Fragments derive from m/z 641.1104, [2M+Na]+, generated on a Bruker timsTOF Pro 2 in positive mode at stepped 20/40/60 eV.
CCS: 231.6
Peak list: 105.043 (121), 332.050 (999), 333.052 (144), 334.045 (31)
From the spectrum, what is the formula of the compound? C13H15N3O2S2
What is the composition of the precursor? C26H30N6NaO4S4+
Annotated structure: Cc1ncc(S(=O)(=O)N2c3ccccc3SCC2C)[nH]1
